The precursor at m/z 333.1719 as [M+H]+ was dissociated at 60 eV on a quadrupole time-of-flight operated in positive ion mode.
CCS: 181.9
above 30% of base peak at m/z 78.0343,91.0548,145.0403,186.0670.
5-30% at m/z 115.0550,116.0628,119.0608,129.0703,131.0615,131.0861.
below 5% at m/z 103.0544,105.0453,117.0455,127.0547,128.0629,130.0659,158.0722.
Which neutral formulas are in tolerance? C8H23F2N8O2P (-1.0 ppm), C20H20N4O (+2.7 ppm), C14H22F2N4O3 (-4.1 ppm), C18H30Cl2O (-8.3 ppm); 42 CHNOPSFCl formulas within 10 ppm
Which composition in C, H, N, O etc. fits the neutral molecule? C20H20N4O
Formula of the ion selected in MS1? C20H21N4O+
Main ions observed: 186.0670 C10H8N3O+, 145.0403 C8H5N2O+, 131.0861 C10H11+, 129.0703 C10H9+, 116.0628 C9H8+, 115.0550 C9H7+, 91.0548 C7H7+, 78.0343 C5H4N+
Rings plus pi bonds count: 13
Structure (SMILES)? Cc1c(C(=O)N2Cc3ccccc3CC2C)cnn1-c1ccccn1
State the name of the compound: 3-methyl-2-[5-methyl-1-(pyridin-2-yl)-1H-pyrazole-4-carbonyl]-1,2,3,4-tetrahydroisoquinoline
